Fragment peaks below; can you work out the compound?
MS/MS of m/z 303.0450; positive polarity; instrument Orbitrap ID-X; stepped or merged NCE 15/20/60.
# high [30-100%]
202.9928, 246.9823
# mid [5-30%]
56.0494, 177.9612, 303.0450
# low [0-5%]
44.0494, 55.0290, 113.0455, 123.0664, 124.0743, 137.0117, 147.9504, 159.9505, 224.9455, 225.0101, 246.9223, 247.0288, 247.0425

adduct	[M+H]+
formula	C10H15BrN4O2
groups	carbamate; aryl bromide
smiles	CC(C)(C)OC(=O)N1CCn2c(Br)nnc2C1
